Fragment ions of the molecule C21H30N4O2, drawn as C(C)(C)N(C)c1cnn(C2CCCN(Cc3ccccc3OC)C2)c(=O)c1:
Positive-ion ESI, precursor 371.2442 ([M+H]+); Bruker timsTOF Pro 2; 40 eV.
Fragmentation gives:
#m/z	intensidad (%)
91.0550	22
93.0706	6
121.0657	100
168.1137	2
204.1390	28
CCS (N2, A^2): 193.8
